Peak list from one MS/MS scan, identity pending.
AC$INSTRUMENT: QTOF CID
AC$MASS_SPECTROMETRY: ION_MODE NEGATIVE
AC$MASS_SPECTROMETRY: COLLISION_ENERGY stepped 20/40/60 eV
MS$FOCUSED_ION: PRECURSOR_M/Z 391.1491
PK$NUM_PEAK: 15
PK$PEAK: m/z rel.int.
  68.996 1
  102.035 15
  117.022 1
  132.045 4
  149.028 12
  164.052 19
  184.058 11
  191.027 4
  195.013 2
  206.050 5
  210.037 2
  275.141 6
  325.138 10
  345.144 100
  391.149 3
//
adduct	[M+HCOO]-
neutral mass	346.1504
precursor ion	C17H22F3N2O5-
fragments	345.144 C16H20F3N2O3-, 206.050 C10H7FN2O2-, 184.058 C9H8F2NO-, 164.052 C9H7FNO-, 132.045 C8H6NO-
neutral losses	CH2O2 (formic acid from the adduct) to 345.144
formula	C16H21F3N2O3
rdbe	6
groups	methoxy, urea, benzene ring, trifluoromethyl
smiles	COc1ccc(C(NC(=O)NC2(C)CCOCC2)C(F)(F)F)cc1
name	1-(4-methyloxan-4-yl)-3-[2,2,2-trifluoro-1-(4-methoxyphenyl)ethyl]urea
